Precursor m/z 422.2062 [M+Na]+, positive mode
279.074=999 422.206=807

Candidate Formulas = C12H30FN9O3S (-1.6 ppm), C22H29N3O4 (+2.9 ppm), C17H29F4N3O3 (+6.2 ppm), C15H34N3O7P (+8.9 ppm); 62 CHNOPSFCl formulas within 10 ppm
Formula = C22H29N3O4
Smiles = CCOCC1CCCN(C(=O)NCc2cccc(C(=O)NCc3ccco3)c2)C1
Instrument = Bruker timsTOF Pro 2
Collision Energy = 40 eV
Ccs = 198.8
